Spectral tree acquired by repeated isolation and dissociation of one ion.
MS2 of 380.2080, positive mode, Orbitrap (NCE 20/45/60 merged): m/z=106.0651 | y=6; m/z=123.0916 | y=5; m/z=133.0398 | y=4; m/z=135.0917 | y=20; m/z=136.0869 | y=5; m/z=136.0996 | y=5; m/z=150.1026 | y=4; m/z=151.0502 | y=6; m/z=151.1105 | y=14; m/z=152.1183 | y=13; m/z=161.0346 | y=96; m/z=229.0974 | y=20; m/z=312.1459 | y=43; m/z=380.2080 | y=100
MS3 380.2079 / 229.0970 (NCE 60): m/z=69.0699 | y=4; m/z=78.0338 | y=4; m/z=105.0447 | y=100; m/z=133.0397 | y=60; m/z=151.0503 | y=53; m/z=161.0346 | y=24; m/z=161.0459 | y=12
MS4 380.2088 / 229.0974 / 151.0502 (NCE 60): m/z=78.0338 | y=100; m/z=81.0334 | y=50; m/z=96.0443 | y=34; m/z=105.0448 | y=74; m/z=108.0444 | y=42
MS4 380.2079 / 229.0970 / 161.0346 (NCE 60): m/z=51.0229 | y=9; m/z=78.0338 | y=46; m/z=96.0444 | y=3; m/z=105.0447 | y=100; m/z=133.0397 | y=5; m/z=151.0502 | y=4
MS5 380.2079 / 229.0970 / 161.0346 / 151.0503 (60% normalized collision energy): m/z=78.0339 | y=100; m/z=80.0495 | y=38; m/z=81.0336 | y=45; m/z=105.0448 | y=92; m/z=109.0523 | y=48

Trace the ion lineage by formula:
C21H26N5O2+, minus C8H13N3 gives C13H13N2O2+, minus C5H8 gives C8H5N2O2+
Q: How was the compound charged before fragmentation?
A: [M+H]+
Q: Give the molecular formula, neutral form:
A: C21H25N5O2
Q: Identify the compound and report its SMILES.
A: CN(C)c1cc(CNC(=O)c2ccc3c(c2)[nH]c(=O)n3C2CCCC2)ccn1
